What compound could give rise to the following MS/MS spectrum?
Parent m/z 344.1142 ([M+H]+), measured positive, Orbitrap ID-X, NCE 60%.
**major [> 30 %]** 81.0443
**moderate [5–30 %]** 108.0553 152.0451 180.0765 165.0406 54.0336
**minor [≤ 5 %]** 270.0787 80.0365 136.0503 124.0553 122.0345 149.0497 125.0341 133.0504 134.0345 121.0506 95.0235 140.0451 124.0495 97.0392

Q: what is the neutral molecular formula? C16H14FN5O3. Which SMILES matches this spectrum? CCOC(=O)CNc1ncncc1-c1nc(-c2ccccc2F)no1.
